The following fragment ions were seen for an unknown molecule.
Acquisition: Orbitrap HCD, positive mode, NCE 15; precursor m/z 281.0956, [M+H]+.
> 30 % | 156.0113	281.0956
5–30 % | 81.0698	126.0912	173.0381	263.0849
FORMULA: C13H16N2O3S
SMILES: O=C(O)c1csc(CCNC(=O)C2CC=CCC2)n1
